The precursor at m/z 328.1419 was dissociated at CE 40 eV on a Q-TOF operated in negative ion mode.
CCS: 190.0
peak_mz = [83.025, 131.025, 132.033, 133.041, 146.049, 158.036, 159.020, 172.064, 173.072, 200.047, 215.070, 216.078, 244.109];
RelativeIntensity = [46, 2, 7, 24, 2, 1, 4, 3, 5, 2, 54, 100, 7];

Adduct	[M-H]-
Formula	C16H19N5O3
Smiles	CCOc1nc2cc(C(=O)NC(C)(C)c3noc(C)n3)ccc2[nH]1
